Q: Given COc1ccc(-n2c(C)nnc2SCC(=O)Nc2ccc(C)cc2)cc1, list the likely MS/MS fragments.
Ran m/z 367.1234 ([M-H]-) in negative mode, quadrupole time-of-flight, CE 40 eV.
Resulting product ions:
220.0552 100 C10H10N3OS-
188.0825 32 C10H10N3O-
173.0588 16
147.0572 8
132.0330 17
131.0631 12
113.0052 25
CCS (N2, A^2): 185.4
